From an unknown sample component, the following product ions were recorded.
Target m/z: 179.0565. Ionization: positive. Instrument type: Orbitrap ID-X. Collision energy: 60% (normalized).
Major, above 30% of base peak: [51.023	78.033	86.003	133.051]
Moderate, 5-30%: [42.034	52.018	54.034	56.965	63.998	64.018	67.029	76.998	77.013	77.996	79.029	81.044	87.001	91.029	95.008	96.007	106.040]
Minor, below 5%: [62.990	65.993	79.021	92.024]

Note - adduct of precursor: [M+H]+
What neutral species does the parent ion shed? CH2O2 (formic acid (or H2O + CO)) to 133.051
MolecularFormula: C7H6N4O2
Chemical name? 1-METHYL-1H-PYRAZOLO[3,4-D]PYRIMIDINE-4-CARBOXYLIC ACID
Enter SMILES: Cn1ncc2c(C(=O)O)ncnc21
